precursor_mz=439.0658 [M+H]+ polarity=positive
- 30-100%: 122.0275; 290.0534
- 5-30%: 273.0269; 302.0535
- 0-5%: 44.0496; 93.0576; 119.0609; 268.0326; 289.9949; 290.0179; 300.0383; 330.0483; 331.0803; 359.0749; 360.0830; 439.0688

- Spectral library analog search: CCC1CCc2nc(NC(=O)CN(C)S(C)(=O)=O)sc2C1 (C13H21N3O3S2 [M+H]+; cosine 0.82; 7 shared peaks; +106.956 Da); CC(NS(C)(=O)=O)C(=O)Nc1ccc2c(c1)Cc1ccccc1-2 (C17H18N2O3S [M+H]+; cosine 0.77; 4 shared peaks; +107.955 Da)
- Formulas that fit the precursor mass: C18H19ClN4O3S2 (-0.4 ppm), C14H9F3N10O2S (+0.6 ppm), C17H11FN10S2 (-1.9 ppm); 178 CHNOPSFCl formulas within 5 ppm
- Which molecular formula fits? C18H19ClN4O3S2
- Peak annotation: 122.0275 C3H8NO2S+
- What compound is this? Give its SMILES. Cc1cc(Cl)cc2sc(N(Cc3ccccn3)C(=O)CN(C)S(C)(=O)=O)nc12
- Instrument: Orbitrap ID-X
- CE: NCE 30
